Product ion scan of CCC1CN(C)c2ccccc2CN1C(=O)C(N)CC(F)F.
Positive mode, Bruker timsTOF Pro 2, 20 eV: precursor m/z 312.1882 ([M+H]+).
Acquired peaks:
100.076	22
122.097	7
174.128	91
190.147	17
191.100	13
191.154	12
193.115	68
205.115	27
312.188	100
